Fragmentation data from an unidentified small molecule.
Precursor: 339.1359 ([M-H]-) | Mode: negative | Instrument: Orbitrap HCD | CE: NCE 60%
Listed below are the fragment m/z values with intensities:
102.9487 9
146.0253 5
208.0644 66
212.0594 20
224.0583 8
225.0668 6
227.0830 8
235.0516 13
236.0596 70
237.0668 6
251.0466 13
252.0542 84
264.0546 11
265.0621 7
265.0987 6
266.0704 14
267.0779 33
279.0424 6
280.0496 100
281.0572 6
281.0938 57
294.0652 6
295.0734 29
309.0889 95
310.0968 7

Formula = C19H20N2O4
Smiles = CCOc1ccc(-c2[nH]ncc2-c2ccc(OC)c(OC)c2)c(O)c1
